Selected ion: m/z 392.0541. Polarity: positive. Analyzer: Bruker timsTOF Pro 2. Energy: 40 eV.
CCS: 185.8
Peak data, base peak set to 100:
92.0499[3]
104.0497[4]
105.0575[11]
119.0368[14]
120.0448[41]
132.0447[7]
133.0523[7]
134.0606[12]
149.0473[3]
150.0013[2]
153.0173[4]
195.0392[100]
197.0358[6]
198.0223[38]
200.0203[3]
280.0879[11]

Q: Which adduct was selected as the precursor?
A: [M+H]+
Q: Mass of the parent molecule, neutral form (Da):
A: 391.0461
Q: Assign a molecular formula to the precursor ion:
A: C17H15FN3O3S2+
Q: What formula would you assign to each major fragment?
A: 198.0223 C8H8NO3S+, 195.0392 C9H8FN2S+, 120.0448 C7H6NO+, 119.0368 C7H5NO+, 104.0497 C7H6N+
Q: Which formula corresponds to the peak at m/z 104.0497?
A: C7H6N+
Q: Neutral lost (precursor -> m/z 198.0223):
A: C9H7FN2S
Q: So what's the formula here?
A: C17H14FN3O3S2
Q: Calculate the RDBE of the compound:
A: 12
Q: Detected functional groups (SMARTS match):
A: amide, aniline nitrogen, sulfonamide, benzene ring, thiazole, aryl fluoride
Q: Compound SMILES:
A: CS(=O)(=O)Nc1ccccc1C(=O)Nc1nc(-c2cccc(F)c2)cs1
